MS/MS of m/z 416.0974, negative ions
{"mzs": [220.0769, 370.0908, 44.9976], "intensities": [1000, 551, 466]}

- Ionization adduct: [M+HCOO]-
- Candidate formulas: C20H18FNO3S (+0.1 ppm), C19H17NO7 (-3.5 ppm), C10H19F2N7O2S2 (-4.8 ppm); 59 CHNOPSFCl formulas within 5 ppm
- From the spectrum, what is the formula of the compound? C20H18FNO3S
- Molecular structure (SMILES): O=C(NCC(O)c1ccc(-c2ccco2)s1)C1(c2ccc(F)cc2)CC1
- Instrument: Orbitrap ID-X
- Collision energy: NCE 15
